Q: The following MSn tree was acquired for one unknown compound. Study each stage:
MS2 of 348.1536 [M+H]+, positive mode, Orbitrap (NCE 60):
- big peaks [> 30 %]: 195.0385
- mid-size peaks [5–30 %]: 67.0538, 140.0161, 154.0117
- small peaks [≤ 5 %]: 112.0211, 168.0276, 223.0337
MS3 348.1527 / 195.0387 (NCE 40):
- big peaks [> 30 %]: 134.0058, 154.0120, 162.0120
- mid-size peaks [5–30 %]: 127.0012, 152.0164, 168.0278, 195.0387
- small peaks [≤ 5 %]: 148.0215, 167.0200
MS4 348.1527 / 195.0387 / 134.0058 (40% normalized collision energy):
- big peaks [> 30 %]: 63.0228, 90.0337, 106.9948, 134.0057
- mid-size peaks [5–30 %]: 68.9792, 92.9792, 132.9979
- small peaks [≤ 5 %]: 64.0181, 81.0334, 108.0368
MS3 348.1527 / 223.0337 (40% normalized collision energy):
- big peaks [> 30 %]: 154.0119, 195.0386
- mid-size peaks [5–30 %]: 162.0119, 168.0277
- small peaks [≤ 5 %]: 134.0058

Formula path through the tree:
C18H23FN3OS+, minus C9H15NO gives C9H8FN2S+, minus C2H4FN gives C7H4NS+
C18H23FN3OS+, minus C8H15N gives C10H8FN2OS+
- Molecular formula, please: C18H22FN3OS
- Structural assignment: CN(CC(=O)NCCC1=CCCCC1)c1nc2c(F)cccc2s1
